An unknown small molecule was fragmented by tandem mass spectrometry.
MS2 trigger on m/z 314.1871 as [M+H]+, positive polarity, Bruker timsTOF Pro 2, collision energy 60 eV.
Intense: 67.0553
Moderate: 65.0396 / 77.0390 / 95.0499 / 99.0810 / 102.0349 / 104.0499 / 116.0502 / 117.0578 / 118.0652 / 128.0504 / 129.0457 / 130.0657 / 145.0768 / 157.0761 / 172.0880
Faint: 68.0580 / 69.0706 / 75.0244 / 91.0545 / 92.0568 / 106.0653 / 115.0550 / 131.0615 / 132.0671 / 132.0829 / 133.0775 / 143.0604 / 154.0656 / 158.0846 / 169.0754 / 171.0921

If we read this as [M+H]+, the neutral should be 314.1871 - 1.0073 = 313.1798 Da.
10 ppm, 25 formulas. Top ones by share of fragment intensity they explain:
C11H23N9S +0.4 ppm, 76%
C18H23N3O2 +2.5 ppm, 98%
C16H28NO3P -2.7 ppm, 80%
C11H20FN9O +7.5 ppm, 81%
C13H21F2N7 -9.0 ppm, 76%
Formula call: C18H23N3O2 | +2.5 ppm | RDBE 9
Identify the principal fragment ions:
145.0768 C9H9N2+, loss of C9H15NO2
129.0457 C8H5N2+, loss of C10H19NO2
128.0504 C9H6N+, loss of C9H18N2O2
67.0553 C5H7+, loss of C13H17N3O2
65.0396 C5H5+, loss of C13H19N3O2
Each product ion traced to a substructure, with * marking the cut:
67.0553 *CC1(*)CCC1
65.0396 *CC1(*)CCC1
Record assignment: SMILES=COCC1(C(=O)N2CCN(c3ccccc3C#N)CC2)CCC1; formula=C18H23N3O2
